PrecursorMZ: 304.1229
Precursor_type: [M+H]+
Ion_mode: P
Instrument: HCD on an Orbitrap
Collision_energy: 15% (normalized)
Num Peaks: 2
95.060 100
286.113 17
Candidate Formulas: C14H17N5OS (+0.8 ppm), C9H20F2N3O4P (-1.1 ppm), C12H22N3O2PS (-4.7 ppm); 18 CHNOPSFCl formulas within 5 ppm
Formula: C14H17N5OS
Fragments: 286.113 C14H16N5S+, 95.060 C5H7N2+
Groups: alcohol; thiophene; pyrazole
Smiles: Cn1cc(Cn2cc(CC(C)(O)c3cccs3)nn2)cn1
